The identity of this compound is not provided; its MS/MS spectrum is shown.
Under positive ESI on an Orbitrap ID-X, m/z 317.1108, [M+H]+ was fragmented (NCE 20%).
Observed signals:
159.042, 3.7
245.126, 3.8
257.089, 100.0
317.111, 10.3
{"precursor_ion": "C14H16F3N2O3+", "formula": "C14H15F3N2O3", "smiles": "O=C(O)CC1C(=O)NCCN1Cc1ccccc1C(F)(F)F"}
